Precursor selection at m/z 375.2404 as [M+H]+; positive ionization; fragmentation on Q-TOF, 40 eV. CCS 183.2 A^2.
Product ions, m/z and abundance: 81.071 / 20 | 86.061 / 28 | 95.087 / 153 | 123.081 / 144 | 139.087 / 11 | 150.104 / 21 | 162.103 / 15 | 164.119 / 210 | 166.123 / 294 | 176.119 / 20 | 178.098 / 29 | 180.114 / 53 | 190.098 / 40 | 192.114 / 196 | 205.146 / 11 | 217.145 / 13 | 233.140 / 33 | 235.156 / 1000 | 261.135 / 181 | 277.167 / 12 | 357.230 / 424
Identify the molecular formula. C20H30N4O3
Suggested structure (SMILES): O=C(CC1(O)CCCCC1)N1CCOC(c2ccnc(N3CCCC3)n2)C1
